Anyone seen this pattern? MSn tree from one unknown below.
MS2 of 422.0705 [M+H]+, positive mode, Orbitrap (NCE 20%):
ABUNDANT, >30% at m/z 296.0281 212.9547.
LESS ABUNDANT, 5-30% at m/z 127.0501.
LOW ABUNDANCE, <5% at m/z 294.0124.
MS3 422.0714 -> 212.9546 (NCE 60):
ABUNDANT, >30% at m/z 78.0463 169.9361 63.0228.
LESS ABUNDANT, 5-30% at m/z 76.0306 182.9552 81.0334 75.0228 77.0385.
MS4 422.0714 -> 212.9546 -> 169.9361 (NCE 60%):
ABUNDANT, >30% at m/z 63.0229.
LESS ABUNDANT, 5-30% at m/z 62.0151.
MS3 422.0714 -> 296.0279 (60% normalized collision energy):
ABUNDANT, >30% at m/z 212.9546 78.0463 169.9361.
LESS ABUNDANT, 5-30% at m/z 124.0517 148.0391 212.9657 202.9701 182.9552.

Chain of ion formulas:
C18H21BrN3O4+ -(C10H15N3O2)-> C8H6BrO2+ -(C2H3O)-> C6H3BrO+
C18H21BrN3O4+ -(C5H6N2O2)-> C13H15BrNO2+
1. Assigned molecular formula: C18H20BrN3O4
2. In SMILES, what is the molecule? COc1cnc(OC2CCN(C(=O)c3cc(OC)ccc3Br)CC2)nc1
